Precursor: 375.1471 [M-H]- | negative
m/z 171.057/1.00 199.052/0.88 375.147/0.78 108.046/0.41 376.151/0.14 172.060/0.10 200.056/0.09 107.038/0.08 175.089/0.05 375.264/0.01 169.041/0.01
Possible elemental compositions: C14H26ClN6O2P (+0.1 ppm), C21H20N4O3 (+2.2 ppm), C21H28O2S2 (+3.5 ppm), C21H20F4N2 (-5.0 ppm), C14H25N4O6P (+8.5 ppm); 105 CHNOPSFCl formulas within 10 ppm. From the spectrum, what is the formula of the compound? C21H20N4O3. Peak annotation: 199.052 C11H7N2O2-, 171.057 C10H7N2O-, 108.046 C6H6NO-. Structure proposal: N#CCCCOc1cccc(NC(=O)CCc2nc3ccccc3c(=O)[nH]2)c1. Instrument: Bruker timsTOF Pro 2. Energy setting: 20/40/60 eV combined. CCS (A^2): 190.2.
